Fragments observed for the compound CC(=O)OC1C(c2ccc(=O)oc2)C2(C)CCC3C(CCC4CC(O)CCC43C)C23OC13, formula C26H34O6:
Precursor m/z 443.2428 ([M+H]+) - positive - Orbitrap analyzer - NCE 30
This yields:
- +++ [>30%]: 95.0852 [C7H11+],107.0853 [C8H11+],121.1009 [C9H13+],135.1167 [C10H15+],149.1326 [C11H17+],151.0390 [C8H7O3+],159.1167 [C12H15+],187.1481 [C14H19+],203.1797 [C15H23+],215.1794 [C16H23+],365.2107 [C24H29O3+],443.2449 [C26H35O6+]
- ++ [5-30%]: 81.0696 [C6H9+],93.0696 [C7H9+],109.1009 [C8H13+],133.1012 [C10H13+],145.1012 [C11H13+],147.1169 [C11H15+],161.1328 [C12H17+]
